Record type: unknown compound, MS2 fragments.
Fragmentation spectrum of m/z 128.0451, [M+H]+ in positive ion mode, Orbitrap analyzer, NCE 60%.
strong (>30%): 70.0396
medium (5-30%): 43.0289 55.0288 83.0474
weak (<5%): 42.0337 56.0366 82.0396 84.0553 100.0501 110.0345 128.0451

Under [M+H]+, neutral M equals 128.0451 - 1.0073 = 127.0378 Da.
Restricting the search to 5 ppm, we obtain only C4H5N3O2 (deviation -2.8 ppm, RDBE 4).
Consistent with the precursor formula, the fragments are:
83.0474 C3H5N3+, loss of CHO2
70.0396 C2H4N3+, loss of C2H2O2
Parts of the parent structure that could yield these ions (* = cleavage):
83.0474 *Cn1cnnc1
70.0396 *n1cnnc1
Record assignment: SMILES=O=C(O)Cn1cnnc1; formula=C4H5N3O2
